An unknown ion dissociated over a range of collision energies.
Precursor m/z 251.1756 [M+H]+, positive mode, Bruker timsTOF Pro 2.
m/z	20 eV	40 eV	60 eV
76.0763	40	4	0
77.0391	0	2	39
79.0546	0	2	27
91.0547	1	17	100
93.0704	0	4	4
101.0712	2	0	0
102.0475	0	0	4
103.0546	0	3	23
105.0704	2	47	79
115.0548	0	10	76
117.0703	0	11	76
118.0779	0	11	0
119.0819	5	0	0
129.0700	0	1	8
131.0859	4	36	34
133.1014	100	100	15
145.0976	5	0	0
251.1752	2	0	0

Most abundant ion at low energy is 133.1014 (C10H13+); at high energy it is 91.0547 (C7H7+).
Based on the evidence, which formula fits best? C14H22N2O2
Structure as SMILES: C(=O)(NCC(C)O)NC(C)c1c(C)cccc1C
Which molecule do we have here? 1-[1-(2,6-dimethylphenyl)ethyl]-3-[(2R)-2-hydroxypropyl]urea
